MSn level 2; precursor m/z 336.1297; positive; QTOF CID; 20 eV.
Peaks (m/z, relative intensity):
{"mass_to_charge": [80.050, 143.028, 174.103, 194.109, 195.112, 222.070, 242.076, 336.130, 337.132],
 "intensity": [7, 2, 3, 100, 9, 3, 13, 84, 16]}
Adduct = [M+H]+
Formula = C15H18FN5OS
Smiles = c1scnc1C(=O)N(C)CC1CC(F)CN1Cc1cncnc1
